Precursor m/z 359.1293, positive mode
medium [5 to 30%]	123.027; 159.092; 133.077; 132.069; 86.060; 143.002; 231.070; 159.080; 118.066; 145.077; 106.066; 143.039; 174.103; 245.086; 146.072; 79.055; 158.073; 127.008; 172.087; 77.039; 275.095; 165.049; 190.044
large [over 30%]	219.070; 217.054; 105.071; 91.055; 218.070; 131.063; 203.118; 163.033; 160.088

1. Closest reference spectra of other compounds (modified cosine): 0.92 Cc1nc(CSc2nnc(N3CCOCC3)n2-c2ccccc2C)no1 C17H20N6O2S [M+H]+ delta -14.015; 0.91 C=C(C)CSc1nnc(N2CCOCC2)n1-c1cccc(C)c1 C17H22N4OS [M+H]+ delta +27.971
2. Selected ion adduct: [M+H]+
3. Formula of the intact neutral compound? C16H18N6O2S
4. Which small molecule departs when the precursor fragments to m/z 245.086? C4H6N2O2
5. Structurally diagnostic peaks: 77.039 = phenyl
6. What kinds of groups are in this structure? thioether; benzene ring; morpholine
7. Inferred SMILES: c1(N2CCOCC2)nnc(SCc2ncon2)n1-c1ccc(C)cc1
8. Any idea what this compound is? 4-[4-(4-methylphenyl)-5-{[(1,2,4-oxadiazol-3-yl)methyl]sulfanyl}-4H-1,2,4-triazol-3-yl]morpholine
9. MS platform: Bruker timsTOF Pro 2
10. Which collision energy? 60 eV
11. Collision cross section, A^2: 182.8
